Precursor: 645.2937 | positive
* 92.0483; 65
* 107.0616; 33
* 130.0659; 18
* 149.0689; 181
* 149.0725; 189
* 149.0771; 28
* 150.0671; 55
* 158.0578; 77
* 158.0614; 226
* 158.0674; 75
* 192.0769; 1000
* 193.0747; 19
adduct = [2M+H]+
neutral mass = 322.1430
formula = C18H18N4O2
smiles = Cc1ccc2cc(C(=O)N3CCc4c(ncn(C)c4=O)C3)[nH]c2c1
instrument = Bruker timsTOF Pro 2
collision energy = 60 eV
ccs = 245.2
